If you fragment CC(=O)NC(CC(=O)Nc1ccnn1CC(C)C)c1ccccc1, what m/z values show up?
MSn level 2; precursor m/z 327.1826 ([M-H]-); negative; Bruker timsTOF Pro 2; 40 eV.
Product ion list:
82.0410 57 C3H4N3-
138.1036 100 C7H12N3-
268.1460 6 C16H18N3O-
285.1731 5 C16H21N4O-
Collision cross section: 182.2
